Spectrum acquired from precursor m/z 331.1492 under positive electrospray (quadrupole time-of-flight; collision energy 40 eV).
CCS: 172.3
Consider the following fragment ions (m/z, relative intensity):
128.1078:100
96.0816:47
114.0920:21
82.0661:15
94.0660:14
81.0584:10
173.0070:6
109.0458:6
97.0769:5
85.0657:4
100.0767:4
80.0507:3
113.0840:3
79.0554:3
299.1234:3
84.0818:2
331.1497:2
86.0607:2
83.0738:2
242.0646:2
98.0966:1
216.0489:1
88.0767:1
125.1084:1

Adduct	[M+H]+
Neutral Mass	330.1413
Precursor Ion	C15H24FN2O3S+
Fragments	128.1078 C7H14NO+; 114.0920 C6H12NO+; 96.0816 C6H10N+; 82.0661 C5H8N+; 81.0584 C5H7N+
Diagnostic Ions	109.0458 = fluorobenzyl
Formula	C15H23FN2O3S
Smiles	c1(S(=O)(=O)N(C)CC2CC(OC)CN2C)cc(C)cc(F)c1
